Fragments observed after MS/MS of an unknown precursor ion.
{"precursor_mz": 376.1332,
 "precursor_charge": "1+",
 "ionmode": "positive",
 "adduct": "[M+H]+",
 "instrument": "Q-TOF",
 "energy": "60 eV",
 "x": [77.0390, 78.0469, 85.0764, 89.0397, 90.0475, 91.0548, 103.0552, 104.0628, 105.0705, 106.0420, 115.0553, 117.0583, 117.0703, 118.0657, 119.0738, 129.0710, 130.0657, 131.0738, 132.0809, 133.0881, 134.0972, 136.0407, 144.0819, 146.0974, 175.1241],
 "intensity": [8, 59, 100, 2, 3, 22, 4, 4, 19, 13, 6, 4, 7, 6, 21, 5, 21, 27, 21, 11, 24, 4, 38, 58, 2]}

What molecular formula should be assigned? C18H21N3O4S. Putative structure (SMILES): CN1CCN(S(=O)(=O)Cc2ccc([N+](=O)[O-])cc2)C(c2ccccc2)C1.
